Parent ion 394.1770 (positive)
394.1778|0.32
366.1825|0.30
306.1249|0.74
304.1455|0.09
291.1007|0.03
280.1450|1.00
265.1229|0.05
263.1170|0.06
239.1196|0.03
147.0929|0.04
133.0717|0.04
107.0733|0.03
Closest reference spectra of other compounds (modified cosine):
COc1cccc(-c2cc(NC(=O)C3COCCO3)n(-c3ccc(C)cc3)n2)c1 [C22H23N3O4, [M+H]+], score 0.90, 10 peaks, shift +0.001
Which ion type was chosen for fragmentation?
[M+H]+
Formulas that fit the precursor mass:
C15H20F5N7 (-0.8 ppm), C22H23N3O4 (+2.2 ppm), C14H27F4N3O3S (-3.1 ppm), C19H27N3O4S (-6.4 ppm); 100 CHNOPSFCl formulas within 10 ppm
Anyone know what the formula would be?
C22H23N3O4
Assigned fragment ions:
366.1825 C21H24N3O3+; 306.1249 C18H16N3O2+; 304.1455 C19H18N3O+; 280.1450 C17H18N3O+; 263.1170 C17H15N2O+; 147.0929 C9H11N2+
Propose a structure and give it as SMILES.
COc1ccc(-c2cc(NC(=O)C3COCCO3)n(-c3cccc(C)c3)n2)cc1
MS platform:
Bruker timsTOF Pro 2
Which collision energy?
40 eV
CCS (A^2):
201.8
